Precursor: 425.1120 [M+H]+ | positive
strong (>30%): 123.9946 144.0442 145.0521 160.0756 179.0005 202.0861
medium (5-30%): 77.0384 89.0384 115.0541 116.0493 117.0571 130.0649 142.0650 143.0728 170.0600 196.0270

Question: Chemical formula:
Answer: C20H17ClN6O3
Question: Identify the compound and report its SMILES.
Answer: COC(=O)C(Cc1c[nH]c2ccccc12)NC(=O)c1ccc(Cl)cc1-n1cnnn1
Question: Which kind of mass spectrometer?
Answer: Orbitrap ID-X, MSn scans merged into one pseudo-MS2
Question: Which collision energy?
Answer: merged NCE 15/20/40/60
